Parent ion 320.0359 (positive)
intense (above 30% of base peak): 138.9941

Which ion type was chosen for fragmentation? [M+H]+
Calc. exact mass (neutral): 319.0295
Formula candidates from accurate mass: C10H8ClF2N5O3 (+0.8 ppm), C13H10ClN5OS (-2.6 ppm), C14H11ClN3O2P (+2.8 ppm), C8H13ClF2N3O4P (-4.4 ppm); 40 CHNOPSFCl formulas within 5 ppm
What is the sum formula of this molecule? C13H10ClN5OS
For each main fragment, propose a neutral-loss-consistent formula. 138.9941 C7H4ClO+
Structural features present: ketone, thioether, benzene ring, pyrimidine, aryl chloride
What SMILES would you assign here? Cn1nnc2c(SCC(=O)c3ccc(Cl)cc3)ncnc21
Instrument: Orbitrap ID-X
Energy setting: 30% (normalized)
